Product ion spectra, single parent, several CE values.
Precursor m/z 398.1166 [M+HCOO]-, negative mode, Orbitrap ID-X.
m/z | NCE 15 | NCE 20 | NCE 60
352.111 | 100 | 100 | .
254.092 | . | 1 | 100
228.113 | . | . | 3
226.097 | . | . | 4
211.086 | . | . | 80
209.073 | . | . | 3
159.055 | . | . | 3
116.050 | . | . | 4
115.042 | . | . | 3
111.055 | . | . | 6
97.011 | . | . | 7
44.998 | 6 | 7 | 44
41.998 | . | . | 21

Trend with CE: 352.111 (C19H18N3O2S-) dominant early, 254.092 (C14H12N3O2-) dominant late.
Key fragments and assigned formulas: 352.111 C19H18N3O2S-; 254.092 C14H12N3O2-; 211.086 C13H11N2O-; 41.998 CNO-. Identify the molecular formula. C19H19N3O2S. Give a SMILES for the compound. O=C(Cc1ccsc1)NC1CCN(C(=O)c2ccc3cc[nH]c3c2)C1.
